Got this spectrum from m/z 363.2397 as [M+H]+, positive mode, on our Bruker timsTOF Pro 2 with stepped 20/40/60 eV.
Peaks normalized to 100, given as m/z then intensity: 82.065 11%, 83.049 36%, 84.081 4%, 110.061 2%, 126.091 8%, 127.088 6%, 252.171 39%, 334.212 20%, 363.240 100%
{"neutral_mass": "362.2318", "precursor_ion": "C19H31N4O3+", "fragments": "334.212 C18H28N3O3+, 252.171 C13H22N3O2+, 127.088 C6H11N2O+, 126.091 C7H12NO+, 84.081 C5H10N+, 83.049 C5H7O+, 82.065 C5H8N+", "diagnostic_ions": "84.081 = tetrahydropyridinium (piperidine type)", "formula": "C19H30N4O3", "rdbe": "7", "groups": "amide; secondary amine; piperidine", "smiles": "CC1(C)CNC1C(=O)N1CCC(Cc2nc(C3CCOCC3)no2)CC1"}
